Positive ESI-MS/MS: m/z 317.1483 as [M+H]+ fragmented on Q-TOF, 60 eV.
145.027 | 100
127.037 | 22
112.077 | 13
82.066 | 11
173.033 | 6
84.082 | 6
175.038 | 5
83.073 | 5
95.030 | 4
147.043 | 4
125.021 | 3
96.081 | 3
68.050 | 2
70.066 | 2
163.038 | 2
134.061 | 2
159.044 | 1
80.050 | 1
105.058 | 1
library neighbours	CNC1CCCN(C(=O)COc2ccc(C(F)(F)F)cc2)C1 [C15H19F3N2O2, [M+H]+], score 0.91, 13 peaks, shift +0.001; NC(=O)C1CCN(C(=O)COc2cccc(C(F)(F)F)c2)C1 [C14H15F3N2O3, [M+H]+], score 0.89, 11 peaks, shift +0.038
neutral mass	316.1399
formula	C15H19F3N2O2
fragments	175.038 C8H6F3O+, 147.043 C9H7O2+, 145.027 C7H4F3+, 112.077 C6H10NO+, 84.082 C5H10N+, 83.073 C5H9N+, 82.066 C5H8N+
groups	amide, secondary amine, benzene ring, pyrrolidine, trifluoromethyl
smiles	CNCC1CCN(C(=O)COc2cccc(C(F)(F)F)c2)C1
name	1-{3-[(methylamino)methyl]pyrrolidin-1-yl}-2-[3-(trifluoromethyl)phenoxy]ethan-1-one
